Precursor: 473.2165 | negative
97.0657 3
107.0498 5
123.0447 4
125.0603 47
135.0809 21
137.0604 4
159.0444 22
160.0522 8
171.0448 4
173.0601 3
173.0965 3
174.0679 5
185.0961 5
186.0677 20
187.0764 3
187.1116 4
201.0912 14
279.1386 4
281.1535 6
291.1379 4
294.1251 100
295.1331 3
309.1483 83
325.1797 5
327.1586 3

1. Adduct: [M-H]-
2. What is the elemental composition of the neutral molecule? C26H34O8
3. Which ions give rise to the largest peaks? 309.1483 C20H21O3-; 294.1251 C19H18O3-; 201.0912 C13H13O2-; 186.0677 C12H10O2-; 160.0522 C10H8O2-; 159.0444 C10H7O2-; 135.0809 C9H11O-; 125.0603 C7H9O2-
4. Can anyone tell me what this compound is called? Methylprednisolone hemisuccinate
5. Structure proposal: CC1CC2C(C(O)CC3(C)C2CCC3(O)C(=O)COC(=O)CCC(=O)O)C2(C)C=CC(=O)C=C12
6. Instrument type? Orbitrap ID-X
7. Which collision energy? NCE 60%
